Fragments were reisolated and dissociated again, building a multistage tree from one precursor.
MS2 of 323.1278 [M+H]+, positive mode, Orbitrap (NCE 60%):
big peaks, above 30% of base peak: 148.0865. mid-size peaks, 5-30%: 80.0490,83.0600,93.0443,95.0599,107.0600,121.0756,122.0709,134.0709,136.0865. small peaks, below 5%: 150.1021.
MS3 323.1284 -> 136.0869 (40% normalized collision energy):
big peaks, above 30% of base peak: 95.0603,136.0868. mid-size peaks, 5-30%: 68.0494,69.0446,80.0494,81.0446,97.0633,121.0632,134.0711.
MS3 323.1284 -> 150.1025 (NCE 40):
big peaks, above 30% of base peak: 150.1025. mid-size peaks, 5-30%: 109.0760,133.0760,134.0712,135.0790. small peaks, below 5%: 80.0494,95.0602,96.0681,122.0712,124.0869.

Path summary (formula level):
C13H19N6O2S+ -(C6H9N3O2S)-> C7H10N3+
C13H19N6O2S+ -(C5H7N3O2S)-> C8H12N3+
FORMULA	C13H18N6O2S
SMILES	Cc1ccc(N2CC(N(C)S(=O)(=O)c3nccn3C)C2)nn1
